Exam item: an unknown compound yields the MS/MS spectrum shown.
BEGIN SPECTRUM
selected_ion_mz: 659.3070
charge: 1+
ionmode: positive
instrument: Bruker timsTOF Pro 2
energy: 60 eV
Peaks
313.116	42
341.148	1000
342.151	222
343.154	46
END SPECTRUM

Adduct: [2M+Na]+
Neutral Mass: 318.1580
Formula: C17H22N2O4
Groups: carboxylic acid; amide
Smiles: C1CC2CC(C(=O)O)C1CN(C(=O)c1coc(C3CCC3)n1)C2
